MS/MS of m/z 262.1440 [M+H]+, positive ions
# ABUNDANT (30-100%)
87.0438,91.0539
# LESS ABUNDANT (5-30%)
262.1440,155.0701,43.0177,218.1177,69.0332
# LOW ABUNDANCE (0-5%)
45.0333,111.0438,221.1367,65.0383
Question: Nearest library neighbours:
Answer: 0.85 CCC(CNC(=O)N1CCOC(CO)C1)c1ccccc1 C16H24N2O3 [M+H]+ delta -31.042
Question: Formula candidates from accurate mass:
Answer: C15H19NO3 (+0.9 ppm), C13H21F2NS (+1.7 ppm), C12H20FNO4 (-3.5 ppm); 6 CHNOPSFCl formulas within 5 ppm
Question: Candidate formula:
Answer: C15H19NO3
Question: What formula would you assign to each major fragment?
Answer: 218.1177 C13H16NO2+; 155.0701 C8H11O3+; 91.0539 C7H7+; 87.0438 C4H7O2+; 43.0177 C2H3O+
Question: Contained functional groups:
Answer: amide; benzene ring
Question: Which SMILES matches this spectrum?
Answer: CC1(C2(C(=O)NCc3ccccc3)CC2)OCCO1
Question: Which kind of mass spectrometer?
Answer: Orbitrap ID-X
Question: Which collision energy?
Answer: merged NCE 20/30/60
